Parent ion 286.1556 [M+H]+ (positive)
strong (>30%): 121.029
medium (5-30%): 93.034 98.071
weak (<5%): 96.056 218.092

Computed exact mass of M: 285.1477
Which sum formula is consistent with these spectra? C16H19N3O2
Assign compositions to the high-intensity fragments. 121.029 C7H5O2+, 98.071 C4H8N3+, 93.034 C6H5O+
Any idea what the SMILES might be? C1CCCC1Oc1ccc(C(=O)Nc2cnn(C)c2)cc1
Instrument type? Bruker timsTOF Pro 2
Collision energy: 40 eV
CCS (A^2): 182.0
